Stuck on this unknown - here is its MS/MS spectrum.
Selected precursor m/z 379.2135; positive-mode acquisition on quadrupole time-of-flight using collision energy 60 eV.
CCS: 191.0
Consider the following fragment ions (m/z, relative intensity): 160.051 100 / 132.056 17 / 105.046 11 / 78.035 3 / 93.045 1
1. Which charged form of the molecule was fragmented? [M+H]+
2. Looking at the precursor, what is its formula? C22H27N4O2+
3. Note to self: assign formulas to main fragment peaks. 160.051 C8H6N3O+, 132.056 C7H6N3+
4. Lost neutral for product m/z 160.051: C14H21NO
5. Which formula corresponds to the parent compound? C22H26N4O2
6. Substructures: amide; benzene ring; pyrazole; pyrimidine
7. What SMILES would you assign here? Cc1ccc(CCN(CC2CCCO2)C(=O)c2cnn3ccc(C)nc23)cc1
